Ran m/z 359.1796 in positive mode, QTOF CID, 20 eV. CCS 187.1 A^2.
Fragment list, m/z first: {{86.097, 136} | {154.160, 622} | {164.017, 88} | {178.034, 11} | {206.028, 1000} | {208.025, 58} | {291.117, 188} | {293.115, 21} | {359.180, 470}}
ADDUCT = [M+H]+
NEUTRAL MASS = 358.1715
PRECURSOR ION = C20H27N2O2S+
FORMULA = C20H26N2O2S
GROUPS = amide, lactam, thioether, benzene ring
SMILES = O=C1Nc2ccccc2SC1CC(=O)N(C1CCCC1)C1CCCC1
